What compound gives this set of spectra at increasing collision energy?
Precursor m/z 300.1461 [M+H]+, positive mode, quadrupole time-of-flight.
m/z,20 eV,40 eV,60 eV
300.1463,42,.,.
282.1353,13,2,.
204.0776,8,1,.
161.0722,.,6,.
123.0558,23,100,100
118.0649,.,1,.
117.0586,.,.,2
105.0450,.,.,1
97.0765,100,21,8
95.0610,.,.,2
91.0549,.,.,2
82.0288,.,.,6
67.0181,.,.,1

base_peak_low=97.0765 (C5H9N2+); base_peak_high=123.0558 (C6H7N2O+)
Question: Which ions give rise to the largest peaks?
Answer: 282.1353 C15H16N5O+; 123.0558 C6H7N2O+; 97.0765 C5H9N2+
Question: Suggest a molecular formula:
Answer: C15H17N5O2
Question: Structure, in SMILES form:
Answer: Cc1c(C(=O)Nc2cccc(N3CCNC3=O)c2)cnn1C
